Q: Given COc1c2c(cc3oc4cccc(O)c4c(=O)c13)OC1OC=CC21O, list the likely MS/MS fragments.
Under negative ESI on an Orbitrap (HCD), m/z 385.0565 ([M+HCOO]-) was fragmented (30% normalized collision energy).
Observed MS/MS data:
<peaks>
44.9978/44 (CHO2-)
255.0647/11 (C15H11O4-)
281.0436/7 (C16H9O5-)
309.0386/71 (C17H9O6-)
317.0653/6 (C16H13O7-)
339.0488/100 (C18H11O7-)
</peaks>
